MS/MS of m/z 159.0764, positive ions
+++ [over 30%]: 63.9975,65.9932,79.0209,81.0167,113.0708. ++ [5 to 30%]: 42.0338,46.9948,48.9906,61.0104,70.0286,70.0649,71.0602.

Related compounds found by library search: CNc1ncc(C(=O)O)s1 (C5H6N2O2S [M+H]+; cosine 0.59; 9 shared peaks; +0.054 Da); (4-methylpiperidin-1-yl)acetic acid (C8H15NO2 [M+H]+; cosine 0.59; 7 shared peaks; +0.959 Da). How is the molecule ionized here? [M+H]+. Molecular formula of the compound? C6H10N2O3. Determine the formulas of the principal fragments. 113.0708 C5H9N2O+; 71.0602 C3H7N2+; 70.0649 C4H8N+; 70.0286 C3H4NO+; 42.0338 C2H4N+. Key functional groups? carboxylic acid, urea. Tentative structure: CC(C(=O)O)N1CCNC1=O. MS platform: Orbitrap ID-X, MSn scans merged into one pseudo-MS2. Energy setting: stepped or merged NCE 15/20/40/60.
